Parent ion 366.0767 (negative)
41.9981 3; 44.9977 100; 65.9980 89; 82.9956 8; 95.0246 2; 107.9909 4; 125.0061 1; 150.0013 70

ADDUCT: [M+HCOO]-
NEUTRAL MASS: 321.0783
CANDIDATE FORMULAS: C14H15N3O4S (+0.5 ppm), C13H17ClFNO5 (+1.8 ppm), C11H16FN3O5S (-3.0 ppm), C9H10F3N7O3 (-3.8 ppm), C7H18ClFN5O4P (+5.0 ppm); 40 CHNOPSFCl formulas within 5 ppm
FORMULA: C14H15N3O4S
FRAGMENTS: 150.0013 C7H4NOS-; 82.9956 C4H3S-; 65.9980 C3NO-
SMILES: NC(=O)C1(O)CCN(C(=O)c2cc(-c3cccs3)on2)CC1
INSTRUMENT: Orbitrap ID-X
COLLISION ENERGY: NCE 60
